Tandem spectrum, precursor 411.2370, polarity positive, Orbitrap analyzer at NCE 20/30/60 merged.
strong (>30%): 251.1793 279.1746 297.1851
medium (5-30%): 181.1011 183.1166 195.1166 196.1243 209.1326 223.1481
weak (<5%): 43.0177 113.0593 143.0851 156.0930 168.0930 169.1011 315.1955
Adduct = [M+H]+
Neutral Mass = 410.2305
Formula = C22H34O7
Fragments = 315.1955 C20H27O3+, 297.1851 C20H25O2+, 156.0930 C12H12+, 143.0851 C11H11+, 113.0593 C6H9O2+, 43.0177 C2H3O+
Np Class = Terpenoids / Diterpenoids
Smiles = CC(=O)OC1CC23CC(C)(O)C(CCC2C(C)(O)C2C4OC4C(C)(C)C12O)C3O
Name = Rhodojaponin II
Reported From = Rhododendron molle, Rhododendron japonicum, Rhododendron simsii, among others
